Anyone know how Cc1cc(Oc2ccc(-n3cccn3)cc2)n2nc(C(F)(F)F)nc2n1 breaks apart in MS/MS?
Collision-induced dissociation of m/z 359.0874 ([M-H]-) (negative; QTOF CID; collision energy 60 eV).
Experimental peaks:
+++, above 30% of base peak at m/z 119.035 [C5H3N4-],147.031 [C6H3N4O-],161.007.
++, 5-30% at m/z 66.010,93.038,133.012,159.055 [C9H7N2O-],174.017,175.020,177.001,189.035,216.023,262.087,293.074.
+, below 5% at m/z 132.999.
Ion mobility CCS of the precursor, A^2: 181.4
